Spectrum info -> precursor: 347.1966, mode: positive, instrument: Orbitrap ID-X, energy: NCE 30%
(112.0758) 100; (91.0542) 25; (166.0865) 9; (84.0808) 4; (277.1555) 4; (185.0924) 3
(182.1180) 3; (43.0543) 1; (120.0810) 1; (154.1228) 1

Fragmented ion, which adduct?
[M+H]+
Neutral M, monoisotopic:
346.1893
Which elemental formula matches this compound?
C19H26N2O4
Determine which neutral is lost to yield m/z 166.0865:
C10H15NO2
Structure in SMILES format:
CC(C)C(=O)N1CCC(C(=O)N(CC(=O)O)Cc2ccccc2)CC1
